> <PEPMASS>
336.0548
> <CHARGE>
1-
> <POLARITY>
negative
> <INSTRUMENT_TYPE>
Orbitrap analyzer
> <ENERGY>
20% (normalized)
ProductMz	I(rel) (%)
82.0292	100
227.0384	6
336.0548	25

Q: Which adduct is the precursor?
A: [M-H]-
Q: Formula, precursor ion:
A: C15H12ClFN3O3-
Q: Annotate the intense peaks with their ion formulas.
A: 82.0292 C4H4NO-
Q: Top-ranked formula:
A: C15H13ClFN3O3
Q: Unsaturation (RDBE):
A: 10
Q: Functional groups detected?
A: amide, benzene ring, aryl fluoride, aryl chloride
Q: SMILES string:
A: Cc1cc(C(=O)N2CC(C(=O)Nc3ccc(F)c(Cl)c3)C2)no1
